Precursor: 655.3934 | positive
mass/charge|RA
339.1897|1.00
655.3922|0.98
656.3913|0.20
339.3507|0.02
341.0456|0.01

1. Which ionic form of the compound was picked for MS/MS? [2M+Na]+
2. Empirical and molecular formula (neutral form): C16H24N6O
3. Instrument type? Bruker timsTOF Pro 2
4. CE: 20 eV
5. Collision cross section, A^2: 281.6
